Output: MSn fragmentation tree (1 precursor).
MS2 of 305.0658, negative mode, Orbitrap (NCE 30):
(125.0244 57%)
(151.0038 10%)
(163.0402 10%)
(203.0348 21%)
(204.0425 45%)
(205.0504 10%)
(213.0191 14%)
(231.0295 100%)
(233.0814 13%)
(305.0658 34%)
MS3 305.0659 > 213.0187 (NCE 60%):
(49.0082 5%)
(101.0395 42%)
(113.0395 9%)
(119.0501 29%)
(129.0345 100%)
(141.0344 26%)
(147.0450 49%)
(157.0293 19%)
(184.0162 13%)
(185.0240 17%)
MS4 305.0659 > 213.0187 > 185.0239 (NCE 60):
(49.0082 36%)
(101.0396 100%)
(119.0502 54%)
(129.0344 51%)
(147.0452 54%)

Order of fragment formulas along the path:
C15H13O7- -(C3H8O3)-> C12H5O4- -(CO)-> C11H5O3-
adduct: [M-H]-
formula: C15H14O7
smiles: c1cc(C(=O)Cc2ccc(C(=O)OCC)o2)c(O)c(O)c1O
